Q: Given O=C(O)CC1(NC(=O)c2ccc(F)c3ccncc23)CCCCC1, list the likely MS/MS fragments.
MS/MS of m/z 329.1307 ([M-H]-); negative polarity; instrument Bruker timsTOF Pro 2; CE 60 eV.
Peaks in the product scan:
mz: [144.0471, 146.0403, 146.0468]
intensity: [6, 100, 15]
Collision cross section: 180.6
